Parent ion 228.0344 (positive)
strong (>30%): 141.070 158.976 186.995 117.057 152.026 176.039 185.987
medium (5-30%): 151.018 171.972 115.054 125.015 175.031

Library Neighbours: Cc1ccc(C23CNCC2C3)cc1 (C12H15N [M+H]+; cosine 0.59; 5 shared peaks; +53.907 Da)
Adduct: [M+H]+
Neutral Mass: 227.0269
Formula: C11H11Cl2N
Precursor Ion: C11H12Cl2N+
Diagnostic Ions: 125.015 = chlorobenzyl
Smiles: Clc1ccc(C23CNCC2C3)cc1Cl
Name: Amitifadine
Instrument: Orbitrap ID-X
Collision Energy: NCE 60
